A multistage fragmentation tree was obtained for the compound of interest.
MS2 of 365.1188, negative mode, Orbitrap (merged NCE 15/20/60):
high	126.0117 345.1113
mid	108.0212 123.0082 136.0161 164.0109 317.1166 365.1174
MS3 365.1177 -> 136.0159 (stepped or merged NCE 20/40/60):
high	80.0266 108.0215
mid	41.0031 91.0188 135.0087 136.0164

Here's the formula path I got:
C22H18FO4- -(C15H14FO)-> C7H4O3-
adduct	[M-H]-
formula	C22H19FO4
smiles	Cc1ccccc1-c1cccc(COc2ccc(OCC(=O)O)c(F)c2)c1
